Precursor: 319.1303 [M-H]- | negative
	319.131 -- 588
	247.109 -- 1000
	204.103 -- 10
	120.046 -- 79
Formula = C16H20N2O5
Precursor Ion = C16H19N2O5-
Smiles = NC(=O)c1cccc(C(=O)N(CCC(=O)O)CC2CCCO2)c1
Instrument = Bruker timsTOF Pro 2
Collision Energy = 20/40/60 eV combined
Ccs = 173.7
